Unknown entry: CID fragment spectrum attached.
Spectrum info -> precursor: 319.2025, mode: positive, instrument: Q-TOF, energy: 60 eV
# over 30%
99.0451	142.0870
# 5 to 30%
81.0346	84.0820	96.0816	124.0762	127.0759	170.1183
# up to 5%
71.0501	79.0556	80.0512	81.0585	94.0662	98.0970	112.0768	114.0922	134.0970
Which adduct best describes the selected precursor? [M+H]+. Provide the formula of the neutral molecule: C18H26N2O3. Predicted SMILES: c1(C)cc(C)cc(NC(=O)CN2CCCC(C(=O)OCC)C2)c1.
